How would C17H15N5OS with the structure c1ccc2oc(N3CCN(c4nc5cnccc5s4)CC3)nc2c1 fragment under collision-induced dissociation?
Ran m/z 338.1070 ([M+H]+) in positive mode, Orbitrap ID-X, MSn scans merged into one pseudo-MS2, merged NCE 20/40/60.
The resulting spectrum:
Ion m/z = 338.1067 269.0493 187.0866 178.0433 161.0710 151.0324 137.0167 125.0167 110.0058 98.0058 90.0337 82.9949 67.0415
Abundance = 100 4 24 52 3 44 6 4 6 9 3 9 4
ion = [C17H16N5OS+] - [C11H11N2O+] [C8H8N3S+] [C9H9N2O+] - [C6H5N2S+] - - - [C6H4N+] - [C4H5N+]
